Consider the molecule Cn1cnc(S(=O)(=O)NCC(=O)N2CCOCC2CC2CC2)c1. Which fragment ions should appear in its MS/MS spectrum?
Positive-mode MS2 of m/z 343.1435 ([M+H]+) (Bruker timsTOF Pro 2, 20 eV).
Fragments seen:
peak_mz|I (%)|Ion
83.061|52|C4H7N2+
86.061|2|C4H8NO+
174.034|12|
202.028|3|C6H8N3O3S+
245.071|2|C8H13N4O3S+
261.091|11|C10H17N2O4S+
287.082|14|C10H15N4O4S+
343.144|100|C14H23N4O4S+
